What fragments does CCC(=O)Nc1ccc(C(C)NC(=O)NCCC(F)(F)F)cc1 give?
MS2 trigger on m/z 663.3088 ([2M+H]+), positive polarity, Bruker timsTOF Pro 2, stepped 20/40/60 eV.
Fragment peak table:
176.1076:100 120.0811:43[C8H10N+] 150.0918:32[C9H12NO+] 219.1131:4[C12H15N2O2+] 183.0743:3[C6H10F3N2O+] 121.0647:2
